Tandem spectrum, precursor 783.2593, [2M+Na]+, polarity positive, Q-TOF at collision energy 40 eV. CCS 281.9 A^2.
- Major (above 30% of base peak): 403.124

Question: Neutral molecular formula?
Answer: C19H19F3N2O3
